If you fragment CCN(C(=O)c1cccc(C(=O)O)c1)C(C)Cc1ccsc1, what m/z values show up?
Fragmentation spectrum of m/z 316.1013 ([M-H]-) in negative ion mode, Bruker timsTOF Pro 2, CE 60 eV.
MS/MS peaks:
strong (>30%): 199.023 122.991
medium (5-30%): 94.996 [C5H3S-] 167.050 172.035 77.040 [C6H5-] 139.055 123.027 [C7H7S-] 101.040
weak (<5%): 96.004 [C5H4S-] 170.019 169.011 171.027 169.066 [C12H9O-] 198.015 166.035 [C8H8NOS-]
